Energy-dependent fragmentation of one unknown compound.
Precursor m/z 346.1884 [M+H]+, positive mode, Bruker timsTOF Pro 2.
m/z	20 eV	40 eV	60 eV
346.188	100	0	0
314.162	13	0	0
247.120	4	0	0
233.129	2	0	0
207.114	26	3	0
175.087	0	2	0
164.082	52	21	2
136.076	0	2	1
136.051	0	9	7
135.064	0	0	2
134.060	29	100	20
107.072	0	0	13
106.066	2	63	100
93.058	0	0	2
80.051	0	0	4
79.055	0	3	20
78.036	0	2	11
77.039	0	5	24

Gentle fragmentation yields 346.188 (C17H24N5O3+) as the main ion, while stronger fragmentation makes 106.066 (C7H8N+) the main ion.
FRAGMENTS: 314.162 C16H20N5O2+, 207.114 C11H15N2O2+, 164.082 C8H10N3O+, 134.060 C8H8NO+, 106.066 C7H8N+, 78.036 C5H4N+, 77.039 C6H5+
FORMULA: C17H23N5O3
SMILES: CCc1cncc(C(=O)N2CC(OC)CC2c2n[nH]c(=O)n2CC)c1
